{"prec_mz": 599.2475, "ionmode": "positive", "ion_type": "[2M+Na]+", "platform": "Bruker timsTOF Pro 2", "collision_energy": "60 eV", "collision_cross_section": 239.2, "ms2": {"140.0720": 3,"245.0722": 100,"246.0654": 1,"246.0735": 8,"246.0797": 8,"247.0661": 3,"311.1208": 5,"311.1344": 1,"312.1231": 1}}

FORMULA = C16H20N2OS
FRAGMENTS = 246.0797 C11H15N2NaOS+, 245.0722 C11H14N2NaOS+
GROUPS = amide; thiazole
SMILES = O=C(NC1(c2nccs2)CCCC1)C1CC2C=CC1C2
NAME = N-[1-(1,3-thiazol-2-yl)cyclopentyl]bicyclo[2.2.1]hept-5-ene-2-carboxamide
